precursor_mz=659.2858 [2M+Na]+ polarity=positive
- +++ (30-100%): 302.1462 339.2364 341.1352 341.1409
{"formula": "C19H18N4O", "fragments": "341.1352 C19H18N4NaO+", "instrument": "Bruker timsTOF Pro 2", "collision_energy": "60 eV", "ccs": "257.6"}
